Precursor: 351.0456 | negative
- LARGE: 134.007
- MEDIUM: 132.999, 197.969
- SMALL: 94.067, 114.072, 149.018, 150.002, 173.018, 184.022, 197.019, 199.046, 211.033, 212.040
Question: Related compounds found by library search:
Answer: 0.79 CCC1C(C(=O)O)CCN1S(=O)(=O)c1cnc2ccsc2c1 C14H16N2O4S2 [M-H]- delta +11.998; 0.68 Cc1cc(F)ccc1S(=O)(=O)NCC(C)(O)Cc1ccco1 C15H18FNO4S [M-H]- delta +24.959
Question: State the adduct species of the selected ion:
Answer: [M-H]-
Question: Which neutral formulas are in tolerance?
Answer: C13H15F3N2O2S2 (+0.5 ppm), C10H16F4N2O3S2 (-2.8 ppm), C13H12F4N2O3S (+6.8 ppm), C14H5F5N6 (+9.3 ppm); 147 CHNOPSFCl formulas within 10 ppm
Question: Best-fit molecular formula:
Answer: C13H15F3N2O2S2
Question: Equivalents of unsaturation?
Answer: 6
Question: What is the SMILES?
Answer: CCC(CNS(=O)(=O)c1cnc2ccsc2c1)CC(F)(F)F
Question: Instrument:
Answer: Bruker timsTOF Pro 2
Question: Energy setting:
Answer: 60 eV
Question: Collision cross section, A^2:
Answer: 174.6
